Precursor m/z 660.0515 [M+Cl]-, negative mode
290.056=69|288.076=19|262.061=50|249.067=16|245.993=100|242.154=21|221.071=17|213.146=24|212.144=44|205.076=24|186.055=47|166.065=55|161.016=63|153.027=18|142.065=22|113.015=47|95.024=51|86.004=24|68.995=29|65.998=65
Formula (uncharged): C26H17ClF9N3O3. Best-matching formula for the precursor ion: C26H17Cl2F9N3O3-. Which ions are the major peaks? 95.024 C4H3N2O-, 68.995 CF3-, 65.998 C3NO-. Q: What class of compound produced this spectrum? Benzenoids > Naphthalenes > Naphthalenecarboxylic acids and derivatives. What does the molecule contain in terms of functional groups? amide; benzene ring; trifluoromethyl; aryl chloride. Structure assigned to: Afoxolaner. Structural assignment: O=C(CNC(=O)c1ccc(C2=NOC(c3cc(Cl)cc(C(F)(F)F)c3)(C(F)(F)F)C2)c2ccccc12)NCC(F)(F)F. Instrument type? Orbitrap ID-X. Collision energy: 60% (normalized).
